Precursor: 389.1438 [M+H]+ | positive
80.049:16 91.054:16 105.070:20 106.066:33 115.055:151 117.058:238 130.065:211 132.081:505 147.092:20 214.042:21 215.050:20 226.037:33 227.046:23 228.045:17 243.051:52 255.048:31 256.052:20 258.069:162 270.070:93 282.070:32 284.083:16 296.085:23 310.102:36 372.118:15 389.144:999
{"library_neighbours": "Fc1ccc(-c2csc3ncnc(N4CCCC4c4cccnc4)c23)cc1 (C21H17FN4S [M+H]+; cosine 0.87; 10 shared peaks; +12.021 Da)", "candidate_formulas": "C22H20N4OS (+1.9 ppm), C10H20F3N8O3P (+4.4 ppm), C12H15F3N10O2 (+8.7 ppm); 126 CHNOPSFCl formulas within 10 ppm", "formula": "C22H20N4OS", "fragments": "132.081 C9H10N+, 130.065 C9H8N+, 117.058 C8H7N+", "smiles": "c1sc2ncnc(N3CCCC3c3cccnc3)c2c1-c1ccc(OC)cc1", "name": "3-{1-[5-(4-methoxyphenyl)thieno[2,3-d]pyrimidin-4-yl]pyrrolidin-2-yl}pyridine", "instrument": "Bruker timsTOF Pro 2", "collision_energy": "stepped 20/40/60 eV", "ccs": "190.8"}
